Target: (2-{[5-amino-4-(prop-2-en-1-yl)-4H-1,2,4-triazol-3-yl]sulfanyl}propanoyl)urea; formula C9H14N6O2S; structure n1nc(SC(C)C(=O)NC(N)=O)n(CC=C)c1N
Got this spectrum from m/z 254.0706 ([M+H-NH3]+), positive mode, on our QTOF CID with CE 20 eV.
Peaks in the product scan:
254.0707 313 C9H12N5O2S+
211.0651 283 C8H11N4OS+
185.0661 63
183.0706 999 C7H11N4S+
156.0472 217
155.0398 44 C5H7N4S+
143.0375 21 C4H7N4S+
142.0313 33
141.0234 103 C4H5N4S+
123.0675 31 C5H7N4+
84.0557 32
Ion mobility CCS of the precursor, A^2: 150.7
